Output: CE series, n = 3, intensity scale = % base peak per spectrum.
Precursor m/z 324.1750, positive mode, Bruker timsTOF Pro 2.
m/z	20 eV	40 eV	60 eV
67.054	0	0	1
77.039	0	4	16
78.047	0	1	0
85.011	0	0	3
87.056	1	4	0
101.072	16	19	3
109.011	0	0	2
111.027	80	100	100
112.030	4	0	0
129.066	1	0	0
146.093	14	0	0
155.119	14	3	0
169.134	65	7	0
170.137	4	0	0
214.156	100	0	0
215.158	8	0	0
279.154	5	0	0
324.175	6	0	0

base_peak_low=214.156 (C10H20N3O2+); base_peak_high=111.027 (C6H7S+)
- Note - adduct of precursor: [M+H]+
- What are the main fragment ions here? 214.156 C10H20N3O2+; 169.134 C9H17N2O+; 155.119 C8H15N2O+; 146.093 C5H12N3O2+; 111.027 C6H7S+; 101.072 C4H9N2O+; 77.039 C6H5+
- Molecular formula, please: C16H25N3O2S
- Putative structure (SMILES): CC(c1cccs1)N(C)C(=O)CN(CC(N)=O)C1CCCC1
